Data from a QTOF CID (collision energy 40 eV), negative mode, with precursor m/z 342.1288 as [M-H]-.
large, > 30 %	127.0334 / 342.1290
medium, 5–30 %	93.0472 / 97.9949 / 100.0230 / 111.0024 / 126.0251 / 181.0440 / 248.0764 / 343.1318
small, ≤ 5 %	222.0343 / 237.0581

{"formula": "C18H21N3O2S", "smiles": "CCc1ncsc1NC(=O)C1CCC(=O)N1Cc1ccc(C)cc1"}
